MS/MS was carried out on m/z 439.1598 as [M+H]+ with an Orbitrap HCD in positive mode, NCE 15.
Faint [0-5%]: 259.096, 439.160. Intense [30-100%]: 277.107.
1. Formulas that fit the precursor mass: C21H26O10 (-0.2 ppm), C31H19FN2 (-1.6 ppm), C18H24ClFN8S (+1.8 ppm), C10H29Cl2N10O3P (-3.1 ppm); 119 CHNOPSFCl formulas within 5 ppm
2. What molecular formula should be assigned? C21H26O10
3. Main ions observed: 277.107 C15H17O5+, 259.096 C15H15O4+
4. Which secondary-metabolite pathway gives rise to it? Polyketides / Chromanes
5. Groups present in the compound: phenol; alcohol; glycoside; benzene ring
6. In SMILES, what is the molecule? Cc1cc(=O)c2c(O)c3c(cc2o1)OC(C(C)(C)OC1OC(CO)C(O)C(O)C1O)C3
7. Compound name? Monnieriside g
8. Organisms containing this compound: Cnidium monnieri
